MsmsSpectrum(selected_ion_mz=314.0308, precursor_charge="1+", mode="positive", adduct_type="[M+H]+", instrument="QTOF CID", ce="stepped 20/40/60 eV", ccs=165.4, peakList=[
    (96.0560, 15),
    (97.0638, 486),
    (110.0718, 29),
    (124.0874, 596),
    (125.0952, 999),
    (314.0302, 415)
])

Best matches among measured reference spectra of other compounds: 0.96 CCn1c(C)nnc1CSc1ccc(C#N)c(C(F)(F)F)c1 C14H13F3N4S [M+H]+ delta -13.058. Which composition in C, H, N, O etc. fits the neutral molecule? C12H13BrFN3O. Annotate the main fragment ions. 124.0874 C6H10N3+. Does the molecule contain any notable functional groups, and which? benzene ring; aryl fluoride; aryl bromide. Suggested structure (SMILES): CCn1c(C)nnc1COc1cc(F)cc(Br)c1. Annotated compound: 3-[(3-bromo-5-fluorophenoxy)methyl]-4-ethyl-5-methyl-4H-1,2,4-triazole.
